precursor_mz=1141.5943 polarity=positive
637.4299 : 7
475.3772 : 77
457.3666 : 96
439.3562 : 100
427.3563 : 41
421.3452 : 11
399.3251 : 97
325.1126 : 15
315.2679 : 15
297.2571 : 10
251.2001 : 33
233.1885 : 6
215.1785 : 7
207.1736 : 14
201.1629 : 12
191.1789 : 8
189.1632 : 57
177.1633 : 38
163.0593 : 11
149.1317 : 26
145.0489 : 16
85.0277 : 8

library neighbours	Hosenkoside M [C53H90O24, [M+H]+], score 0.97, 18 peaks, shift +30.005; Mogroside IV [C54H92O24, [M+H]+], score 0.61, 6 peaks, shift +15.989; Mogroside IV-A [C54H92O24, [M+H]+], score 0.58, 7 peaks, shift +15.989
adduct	[M+H]+
formula	C54H92O25
class	Lipids and lipid-like molecules / Prenol lipids
smiles	CC(COC1OC(CO)C(O)C(O)C1O)C1CCC2(CCC3(C)C(CCC4C5(C)CCC(OC6OC(CO)C(O)C(O)C6OC6OC(CO)C(O)C(O)C6O)C(C)(COC6OC(CO)C(O)C(O)C6O)C5CCC43C)C2O)CO1
name	Hosenkoside K
reported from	Impatiens balsamina
instrument	Orbitrap ID-X
collision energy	NCE 20
